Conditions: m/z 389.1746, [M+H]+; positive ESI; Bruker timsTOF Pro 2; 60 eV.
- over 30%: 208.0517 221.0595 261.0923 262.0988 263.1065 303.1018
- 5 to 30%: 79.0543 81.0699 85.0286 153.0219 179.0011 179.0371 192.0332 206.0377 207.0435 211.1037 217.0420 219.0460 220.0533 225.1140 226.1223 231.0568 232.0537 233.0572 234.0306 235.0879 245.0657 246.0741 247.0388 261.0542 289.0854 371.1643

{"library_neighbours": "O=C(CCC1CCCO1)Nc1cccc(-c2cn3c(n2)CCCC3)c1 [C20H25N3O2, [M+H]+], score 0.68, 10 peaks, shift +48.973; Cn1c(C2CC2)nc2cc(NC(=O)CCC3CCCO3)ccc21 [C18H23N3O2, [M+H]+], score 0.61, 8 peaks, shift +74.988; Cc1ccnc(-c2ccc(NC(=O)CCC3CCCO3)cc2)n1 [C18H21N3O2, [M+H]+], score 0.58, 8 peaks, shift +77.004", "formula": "C20H25ClN4O2", "fragments": "303.1018 C15H16ClN4O+, 208.0517 C11H11ClNO+, 207.0435 C9H8ClN4+", "groups": "amide; benzene ring; aryl chloride", "smiles": "O=C(CCC1CCCO1)Nc1ccc(Cl)c(-c2nnc3n2CCCCC3)c1", "name": "N-(4-chloro-3-{5H,6H,7H,8H,9H-[1,2,4]triazolo[4,3-a]azepin-3-yl}phenyl)-3-(oxolan-2-yl)propanamide"}
